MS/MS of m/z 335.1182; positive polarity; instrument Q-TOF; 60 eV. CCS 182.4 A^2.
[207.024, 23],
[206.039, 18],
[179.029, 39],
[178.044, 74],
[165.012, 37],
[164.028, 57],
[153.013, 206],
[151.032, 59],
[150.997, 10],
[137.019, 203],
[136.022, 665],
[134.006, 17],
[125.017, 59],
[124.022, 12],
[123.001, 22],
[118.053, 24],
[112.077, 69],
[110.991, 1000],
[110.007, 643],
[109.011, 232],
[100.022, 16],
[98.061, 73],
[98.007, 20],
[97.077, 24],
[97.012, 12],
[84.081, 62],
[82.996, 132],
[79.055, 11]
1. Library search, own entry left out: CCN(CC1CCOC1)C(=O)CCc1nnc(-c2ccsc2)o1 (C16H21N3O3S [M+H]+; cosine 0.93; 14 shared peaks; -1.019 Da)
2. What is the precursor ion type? [M+H]+
3. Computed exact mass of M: 334.1100
4. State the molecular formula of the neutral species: C15H18N4O3S
5. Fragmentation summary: 178.044 C8H8N3S+, 153.013 C6H5N2OS+, 137.019 C6H5N2S+, 125.017 C5H5N2S+, 112.077 C6H10NO+, 98.061 C5H8NO+, 84.081 C5H10N+, 82.996 C4H3S+
6. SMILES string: CC1(C)C(=O)NCCN1C(=O)CCc1nnc(-c2ccsc2)o1
